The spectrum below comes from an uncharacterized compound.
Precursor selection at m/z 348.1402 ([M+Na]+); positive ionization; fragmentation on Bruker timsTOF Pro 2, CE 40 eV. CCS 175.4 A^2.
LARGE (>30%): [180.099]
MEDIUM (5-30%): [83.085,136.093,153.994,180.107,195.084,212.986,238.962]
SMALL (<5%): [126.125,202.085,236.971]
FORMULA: C15H18F3N5
NAME: 1-[1-(1-phenyl-1H-1,2,3,4-tetrazol-5-yl)ethyl]-3-(trifluoromethyl)piperidine
SMILES: CC(c1nnnn1-c1ccccc1)N1CCCC(C(F)(F)F)C1
